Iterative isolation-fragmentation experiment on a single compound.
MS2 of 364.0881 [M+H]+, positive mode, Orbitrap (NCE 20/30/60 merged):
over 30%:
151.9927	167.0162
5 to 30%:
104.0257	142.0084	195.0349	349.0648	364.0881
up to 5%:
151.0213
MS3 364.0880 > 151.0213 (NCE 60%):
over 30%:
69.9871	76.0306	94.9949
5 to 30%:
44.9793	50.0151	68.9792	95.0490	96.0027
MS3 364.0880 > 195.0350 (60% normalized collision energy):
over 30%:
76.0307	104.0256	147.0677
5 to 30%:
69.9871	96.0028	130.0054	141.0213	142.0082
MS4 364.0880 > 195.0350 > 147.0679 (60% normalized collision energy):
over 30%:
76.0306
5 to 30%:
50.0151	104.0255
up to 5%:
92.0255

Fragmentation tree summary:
C17H19ClN3O2S+ -(C9H12ClN3O)-> C8H7OS+
formula	C17H18ClN3O2S
smiles	C[S+]([O-])c1cccc(C(=O)N2CCN(c3ccc(Cl)cn3)CC2)c1
